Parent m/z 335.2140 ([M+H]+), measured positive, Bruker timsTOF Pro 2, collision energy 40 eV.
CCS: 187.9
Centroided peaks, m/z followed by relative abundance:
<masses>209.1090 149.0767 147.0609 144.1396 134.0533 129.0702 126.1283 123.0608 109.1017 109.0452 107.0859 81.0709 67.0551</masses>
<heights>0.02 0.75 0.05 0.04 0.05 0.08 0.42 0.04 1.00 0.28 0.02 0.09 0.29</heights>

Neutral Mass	334.2057
Precursor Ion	C19H28FN2O2+
Fragments	149.0767 C10H10F+; 126.1283 C8H16N+; 109.1017 C8H13+; 109.0452 C7H6F+; 67.0551 C5H7+
Diagnostic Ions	109.0452 = fluorobenzyl
Formula	C19H27FN2O2
Rdbe	7
Groups	alcohol; urea; benzene ring; aryl fluoride
Smiles	O=C(NCCC1CCCCC1O)NC1CC(c2ccccc2F)C1
Name	1-{2-[(1RS,2RS)-2-hydroxycyclohexyl]ethyl}-3-[(1r,3r)-3-(2-fluorophenyl)cyclobutyl]urea
